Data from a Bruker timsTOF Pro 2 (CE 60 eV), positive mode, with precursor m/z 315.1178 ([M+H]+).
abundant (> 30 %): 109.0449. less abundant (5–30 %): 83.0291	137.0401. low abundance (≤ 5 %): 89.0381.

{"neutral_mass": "314.1100", "precursor_ion": "C14H20FN2O3S+", "fragments": "137.0401 C8H6FO+; 109.0449 C7H6F+", "diagnostic_ions": "109.0449 = fluorobenzyl", "formula": "C14H19FN2O3S", "rdbe": "6", "groups": "amide; sulfonamide; benzene ring; piperazine; aryl fluoride", "smiles": "Cc1cc(C(=O)N2CCN(S(C)(=O)=O)C(C)C2)ccc1F"}
